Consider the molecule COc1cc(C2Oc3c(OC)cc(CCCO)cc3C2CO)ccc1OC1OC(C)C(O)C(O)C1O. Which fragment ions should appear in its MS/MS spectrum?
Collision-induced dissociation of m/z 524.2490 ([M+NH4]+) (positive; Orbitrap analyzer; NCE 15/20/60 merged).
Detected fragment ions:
strong (>30%): 331.1542
medium (5-30%): 137.0597 151.0754 477.2117 227.1073 313.1434 164.0916 255.1024 71.0489 85.0281 163.0753 343.1542 385.1649 195.0809 189.0914 129.0543
